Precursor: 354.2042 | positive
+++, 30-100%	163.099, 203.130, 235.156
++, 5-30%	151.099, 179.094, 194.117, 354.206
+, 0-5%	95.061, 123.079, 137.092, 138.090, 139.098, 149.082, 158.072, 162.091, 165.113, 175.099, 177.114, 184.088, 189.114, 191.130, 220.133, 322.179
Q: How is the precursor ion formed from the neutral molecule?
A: [M+H]+
Q: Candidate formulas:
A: C18H23N7O (+1.5 ppm), C17H33ClFNOS (+3.9 ppm), C17H27N3O5 (+5.2 ppm), C15H33ClN3O2P (-8.4 ppm); 36 CHNOPSFCl formulas within 10 ppm
Q: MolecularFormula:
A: C18H23N7O
Q: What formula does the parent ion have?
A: C18H24N7O+
Q: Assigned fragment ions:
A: 235.156 C12H19N4O+; 203.130 C11H15N4+; 179.094 C8H11N4O+; 163.099 C8H11N4+; 151.099 C7H11N4+
Q: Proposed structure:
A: COC1CC(CNc2ccc(C#N)nc2)N(c2cc(N(C)C)ncn2)C1
Q: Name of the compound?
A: 5-({[(2R,4R)-1-[6-(dimethylamino)pyrimidin-4-yl]-4-methoxypyrrolidin-2-yl]methyl}amino)pyridine-2-carbonitrile
Q: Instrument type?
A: Bruker timsTOF Pro 2
Q: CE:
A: 40 eV
Q: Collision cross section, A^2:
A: 175.5
